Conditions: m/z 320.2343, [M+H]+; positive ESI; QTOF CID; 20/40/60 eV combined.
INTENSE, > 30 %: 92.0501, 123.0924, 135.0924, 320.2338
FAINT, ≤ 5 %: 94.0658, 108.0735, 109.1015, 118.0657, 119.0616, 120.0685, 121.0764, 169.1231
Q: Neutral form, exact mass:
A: 319.2260
Q: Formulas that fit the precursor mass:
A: C15H30FN3O3 (-0.3 ppm), C18H29N3O2 (+3.3 ppm), C13H27F2N7 (-8.1 ppm), C11H26FN9O (+8.1 ppm), C23H29N (-9.3 ppm); 10 CHNOPSFCl formulas within 10 ppm
Q: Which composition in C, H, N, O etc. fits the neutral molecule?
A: C18H29N3O2
Q: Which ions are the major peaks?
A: 135.0924 C8H11N2+; 123.0924 C7H11N2+; 92.0501 C6H6N+
Q: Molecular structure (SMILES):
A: CC(C)C1CC(CC(=O)NCc2cccnc2N(C)C)CCO1
